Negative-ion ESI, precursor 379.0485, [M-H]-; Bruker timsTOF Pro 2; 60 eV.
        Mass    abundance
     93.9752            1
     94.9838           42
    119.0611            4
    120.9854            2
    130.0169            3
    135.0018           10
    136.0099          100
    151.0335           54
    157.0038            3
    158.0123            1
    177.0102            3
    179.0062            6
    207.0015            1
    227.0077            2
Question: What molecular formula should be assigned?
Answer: C16H11F3N4O2S
Question: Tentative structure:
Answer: C(F)(F)(F)c1nc2cc(NC(=O)c3cc4c(C)nn(C)c4s3)ccc2o1
Question: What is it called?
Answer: 1,3-dimethyl-N-[2-(trifluoromethyl)-1,3-benzoxazol-5-yl]-1H-thieno[2,3-c]pyrazole-5-carboxamide
